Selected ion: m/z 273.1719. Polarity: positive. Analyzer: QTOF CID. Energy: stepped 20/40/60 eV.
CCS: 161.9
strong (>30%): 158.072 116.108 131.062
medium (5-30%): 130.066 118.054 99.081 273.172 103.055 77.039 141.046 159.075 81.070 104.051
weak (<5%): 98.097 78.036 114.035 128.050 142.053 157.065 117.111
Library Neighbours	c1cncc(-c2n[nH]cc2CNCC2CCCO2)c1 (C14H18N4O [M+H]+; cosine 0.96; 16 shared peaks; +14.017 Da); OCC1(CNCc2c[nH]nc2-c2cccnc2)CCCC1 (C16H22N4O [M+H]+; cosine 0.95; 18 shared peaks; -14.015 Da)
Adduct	[M+H]+
Candidate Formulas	C7H22ClFN8 (+2.3 ppm), C15H20N4O (+3.4 ppm), C12H24N4OS (-9.0 ppm); 11 CHNOPSFCl formulas within 10 ppm
Formula	C15H20N4O
Fragments	158.072 C9H8N3+, 131.062 C8H7N2+, 116.108 C6H14NO+
Smiles	C1COC(C)(CNCc2c[nH]nc2-c2cccnc2)C1
Name	[(2-methyloxolan-2-yl)methyl]({[3-(pyridin-3-yl)-1H-pyrazol-4-yl]methyl})amine
